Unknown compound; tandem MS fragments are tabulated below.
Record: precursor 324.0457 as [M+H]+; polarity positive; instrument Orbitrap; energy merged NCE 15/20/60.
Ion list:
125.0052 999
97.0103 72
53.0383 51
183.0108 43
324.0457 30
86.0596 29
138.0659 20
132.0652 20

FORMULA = C15H14ClNO3S
GROUPS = ester, amide, benzene ring, thiophene, aryl chloride
SMILES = Cc1ccsc1C(=O)OCC(=O)NCc1cccc(Cl)c1
